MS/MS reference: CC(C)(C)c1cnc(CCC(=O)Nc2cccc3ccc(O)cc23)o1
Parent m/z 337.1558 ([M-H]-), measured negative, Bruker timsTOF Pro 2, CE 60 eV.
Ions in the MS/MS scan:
124.0759[20] "C7H10NO-", 156.0446[23] "C10H6NO-", 157.0532[650] "C10H7NO-",
158.0609[1000] "C10H8NO-", 181.0529[78] "C12H7NO-", 184.0398[150] "C11H6NO2-",
194.0610[71] "C13H8NO-", 219.0570[38]
CCS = 181.2
